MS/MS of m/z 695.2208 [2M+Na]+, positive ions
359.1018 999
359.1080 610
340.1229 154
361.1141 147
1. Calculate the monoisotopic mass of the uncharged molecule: 336.1144
2. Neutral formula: C16H20N2O4S
3. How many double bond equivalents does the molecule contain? 8
4. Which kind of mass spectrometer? Bruker timsTOF Pro 2
5. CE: 20 eV
6. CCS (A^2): 249.2
